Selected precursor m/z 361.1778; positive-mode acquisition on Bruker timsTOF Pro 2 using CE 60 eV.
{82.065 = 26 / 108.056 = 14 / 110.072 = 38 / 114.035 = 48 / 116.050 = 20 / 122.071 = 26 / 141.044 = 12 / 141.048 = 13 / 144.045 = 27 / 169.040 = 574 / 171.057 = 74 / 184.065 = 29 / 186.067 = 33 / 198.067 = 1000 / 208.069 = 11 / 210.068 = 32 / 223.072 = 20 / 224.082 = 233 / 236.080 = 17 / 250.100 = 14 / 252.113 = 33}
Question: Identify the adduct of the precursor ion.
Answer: [M+H]+
Question: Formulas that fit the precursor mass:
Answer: C20H20N6O (+1.8 ppm), C19H33ClS2 (-1.9 ppm), C10H26F2N8S2 (+4.3 ppm), C18H30FO2PS (+4.7 ppm), C11H28N4O7S (+7.4 ppm); 66 CHNOPSFCl formulas within 10 ppm
Question: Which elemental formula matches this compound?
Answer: C20H20N6O
Question: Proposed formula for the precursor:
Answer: C20H21N6O+
Question: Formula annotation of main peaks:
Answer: 224.082 C13H10N3O+, 198.067 C11H8N3O+, 171.057 C10H7N2O+, 169.040 C10H5N2O+, 110.072 C5H8N3+
Question: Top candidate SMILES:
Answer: c1(N2CCC(N(C)c3cccnn3)CC2)ncnc2c1oc1ccccc12
